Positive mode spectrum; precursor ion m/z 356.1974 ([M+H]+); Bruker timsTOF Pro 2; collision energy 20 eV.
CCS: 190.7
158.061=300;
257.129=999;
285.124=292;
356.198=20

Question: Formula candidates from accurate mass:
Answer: C20H25N3O3 (+1.5 ppm), C12H30ClN7OS (-5.6 ppm), C17H35Cl2NS (+9.6 ppm); 45 CHNOPSFCl formulas within 10 ppm
Question: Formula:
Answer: C20H25N3O3
Question: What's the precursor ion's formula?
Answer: C20H26N3O3+
Question: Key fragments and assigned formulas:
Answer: 285.124 C16H17N2O3+, 257.129 C15H17N2O2+, 158.061 C10H8NO+
Question: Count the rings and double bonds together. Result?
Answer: 10
Question: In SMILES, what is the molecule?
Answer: COC1CC(C(=O)N2CCCC2)N(C(=O)c2cc3ccc(C)cc3[nH]2)C1
